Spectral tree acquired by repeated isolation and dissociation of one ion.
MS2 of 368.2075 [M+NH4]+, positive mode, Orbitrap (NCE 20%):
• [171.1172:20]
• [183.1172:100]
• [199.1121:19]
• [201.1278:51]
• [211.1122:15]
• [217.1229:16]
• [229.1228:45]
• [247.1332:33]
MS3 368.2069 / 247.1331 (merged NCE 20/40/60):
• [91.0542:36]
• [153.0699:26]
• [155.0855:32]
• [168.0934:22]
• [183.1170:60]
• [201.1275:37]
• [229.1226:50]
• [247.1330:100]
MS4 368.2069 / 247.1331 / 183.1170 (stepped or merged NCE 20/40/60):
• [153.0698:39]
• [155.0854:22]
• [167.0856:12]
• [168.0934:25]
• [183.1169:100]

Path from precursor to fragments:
C19H30NO6+, minus C4H11NO3 gives C15H19O3+, minus CH4O3 gives C14H15+
Elemental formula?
C19H26O6
Which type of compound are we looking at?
Terpene lactones
Output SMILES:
C=C(C)C(=O)OC1CC(CO)CCCC(CO)=CC2OC(=O)C(=C)C21
